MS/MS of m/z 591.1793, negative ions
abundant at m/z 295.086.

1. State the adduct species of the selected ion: [2M-H]-
2. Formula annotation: C14H17ClN2O3
3. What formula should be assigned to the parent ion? C28H33Cl2N4O6-
4. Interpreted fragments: 295.086 C14H16ClN2O3-
5. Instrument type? Bruker timsTOF Pro 2
6. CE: 20/40/60 eV combined
7. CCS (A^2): 236.3
